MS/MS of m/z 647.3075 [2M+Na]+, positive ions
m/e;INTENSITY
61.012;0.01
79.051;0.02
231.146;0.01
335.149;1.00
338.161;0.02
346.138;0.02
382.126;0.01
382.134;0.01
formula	C17H20N4O2
smiles	C1CN(C(=O)Cc2cccc(OC)c2)CCN1c1ncccn1
instrument	Bruker timsTOF Pro 2
collision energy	60 eV
ccs	260.0
